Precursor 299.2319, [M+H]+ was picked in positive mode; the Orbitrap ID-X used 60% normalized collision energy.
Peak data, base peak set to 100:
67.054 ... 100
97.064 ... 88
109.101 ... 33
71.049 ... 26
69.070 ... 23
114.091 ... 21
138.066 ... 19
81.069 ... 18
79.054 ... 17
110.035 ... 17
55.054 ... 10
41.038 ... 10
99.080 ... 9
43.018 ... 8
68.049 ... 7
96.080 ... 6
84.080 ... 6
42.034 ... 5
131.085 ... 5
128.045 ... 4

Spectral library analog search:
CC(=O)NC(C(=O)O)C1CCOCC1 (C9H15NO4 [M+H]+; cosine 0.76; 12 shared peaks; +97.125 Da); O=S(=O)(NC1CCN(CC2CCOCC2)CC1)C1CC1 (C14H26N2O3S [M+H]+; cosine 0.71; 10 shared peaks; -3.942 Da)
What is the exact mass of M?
298.2256
Formulas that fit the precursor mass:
C9H27FN8O2 (+1.8 ppm), C16H30N2O3 (-3.4 ppm), C14H29F3N2O (+4.8 ppm)
What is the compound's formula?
C16H30N2O3
MS2 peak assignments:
109.101 C8H13+; 97.064 C6H9O+; 71.049 C4H7O+; 69.070 C5H9+; 67.054 C5H7+
What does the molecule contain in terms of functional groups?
amide; methoxy; primary amine
Best-matching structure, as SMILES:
C1CC(C(N)C(=O)NC2CC(OC)C2(CC)CC)CCO1
